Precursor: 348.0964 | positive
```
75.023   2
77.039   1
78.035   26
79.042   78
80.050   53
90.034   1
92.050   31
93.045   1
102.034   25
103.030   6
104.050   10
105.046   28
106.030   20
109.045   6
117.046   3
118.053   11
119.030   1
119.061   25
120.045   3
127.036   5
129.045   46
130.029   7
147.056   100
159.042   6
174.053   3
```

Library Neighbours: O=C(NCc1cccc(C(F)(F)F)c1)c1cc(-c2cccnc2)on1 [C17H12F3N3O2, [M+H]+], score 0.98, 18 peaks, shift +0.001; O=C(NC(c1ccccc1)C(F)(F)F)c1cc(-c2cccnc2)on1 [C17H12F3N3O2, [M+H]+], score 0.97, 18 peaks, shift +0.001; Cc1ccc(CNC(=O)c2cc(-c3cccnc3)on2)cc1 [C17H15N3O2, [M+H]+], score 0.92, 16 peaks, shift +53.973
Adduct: [M+H]+
Formula: C17H12F3N3O2
Fragments: 159.042 C8H6F3+; 104.050 C7H6N+; 102.034 C7H4N+; 80.050 C5H6N+; 79.042 C5H5N+
Smiles: Cc1cc(NC(=O)c2cc(-c3cccnc3)on2)cc(C(F)(F)F)c1
Instrument: Bruker timsTOF Pro 2
Collision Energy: 60 eV
Ccs: 195.1
